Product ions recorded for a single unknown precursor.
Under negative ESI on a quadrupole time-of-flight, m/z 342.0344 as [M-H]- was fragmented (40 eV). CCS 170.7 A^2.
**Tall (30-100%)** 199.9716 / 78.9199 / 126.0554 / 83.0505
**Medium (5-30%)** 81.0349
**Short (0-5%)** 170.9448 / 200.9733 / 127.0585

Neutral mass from [M-H]-: 342.0344 + 1.0073 = 343.0417 Da.
Elemental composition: C14H18BrNO4, -0.7 ppm, RDBE 6.
Can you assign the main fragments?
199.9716 C7H7BrNO-, loss of C7H10O3
170.9448 C6H4BrO-, loss of C8H13NO3
126.0554 C6H8NO2-, loss of C8H9BrO2
83.0505 C5H7O-, loss of C9H10BrNO3
81.0349 C5H5O-, loss of C9H12BrNO3
78.9199 Br-, loss of C14H17NO4; bromide
Rough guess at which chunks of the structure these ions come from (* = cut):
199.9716 *NCc1cc(Br)ccc1O*
170.9448 *Oc1ccc(Br)cc1*
126.0554 *NC(=O)CCCCC(*)=O
Conclusion: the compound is COc1ccc(Br)cc1CNC(=O)CCCCC(=O)O, formula C14H18BrNO4.
